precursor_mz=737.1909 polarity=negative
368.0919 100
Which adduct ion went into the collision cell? [2M-H]-. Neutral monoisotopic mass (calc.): 369.0993. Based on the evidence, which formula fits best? C18H16ClN5O2. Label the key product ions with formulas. 368.0919 C18H15ClN5O2-. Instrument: Bruker timsTOF Pro 2. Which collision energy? 20 eV. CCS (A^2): 246.0.
